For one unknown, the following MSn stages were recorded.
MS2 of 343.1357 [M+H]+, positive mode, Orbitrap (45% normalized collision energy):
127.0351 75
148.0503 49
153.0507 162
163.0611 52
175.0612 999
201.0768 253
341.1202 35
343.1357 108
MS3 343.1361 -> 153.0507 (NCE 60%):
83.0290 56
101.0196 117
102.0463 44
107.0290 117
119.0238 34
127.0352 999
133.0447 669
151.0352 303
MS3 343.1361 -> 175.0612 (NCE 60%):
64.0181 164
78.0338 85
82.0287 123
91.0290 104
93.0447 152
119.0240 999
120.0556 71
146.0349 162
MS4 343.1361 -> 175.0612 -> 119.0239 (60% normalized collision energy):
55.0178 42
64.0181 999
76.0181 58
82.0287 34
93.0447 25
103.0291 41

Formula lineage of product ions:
C18H17F2N4O+ -(C9H10N4O)-> C9H7F2+
C18H17F2N4O+ -(C10H10F2)-> C8H7N4O+ -(C2H4N2)-> C6H3N2O+
- Candidate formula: C18H16F2N4O
- Structure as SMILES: O=c1[nH]cnc2c(N3CCC(c4ccc(F)c(F)c4)CC3)nccc12
